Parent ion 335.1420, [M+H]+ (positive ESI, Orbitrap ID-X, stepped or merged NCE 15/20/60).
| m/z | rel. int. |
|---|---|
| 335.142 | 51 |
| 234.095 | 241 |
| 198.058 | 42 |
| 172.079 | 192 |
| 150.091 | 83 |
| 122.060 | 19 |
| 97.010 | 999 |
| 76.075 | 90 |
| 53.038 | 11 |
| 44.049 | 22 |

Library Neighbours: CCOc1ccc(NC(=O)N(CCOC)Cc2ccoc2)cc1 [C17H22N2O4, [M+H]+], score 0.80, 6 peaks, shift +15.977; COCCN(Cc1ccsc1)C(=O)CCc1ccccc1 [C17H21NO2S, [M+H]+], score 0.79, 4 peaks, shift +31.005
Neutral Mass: 334.1351
Candidate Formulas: C14H26ClF3OS (+0.7 ppm), C17H22N2O3S (-1.2 ppm), C12H25F3N2OS2 (-3.9 ppm); 33 CHNOPSFCl formulas within 5 ppm
Formula: C17H22N2O3S
Fragments: 172.079 C8H14NOS+; 97.010 C5H5S+; 76.075 C3H10NO+
Groups: methoxy, urea, benzene ring, thiophene
Smiles: CCOc1ccccc1NC(=O)N(CCOC)Cc1ccsc1
